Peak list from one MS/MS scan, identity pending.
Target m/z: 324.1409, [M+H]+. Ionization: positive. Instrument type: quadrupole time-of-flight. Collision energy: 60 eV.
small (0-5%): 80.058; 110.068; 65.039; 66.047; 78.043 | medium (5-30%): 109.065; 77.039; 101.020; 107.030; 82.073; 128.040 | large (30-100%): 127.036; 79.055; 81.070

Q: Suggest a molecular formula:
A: C17H19F2NO3
Q: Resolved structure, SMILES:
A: O=C(O)CCN(Cc1ccc(F)c(F)c1)C(=O)C1C2CCCC21
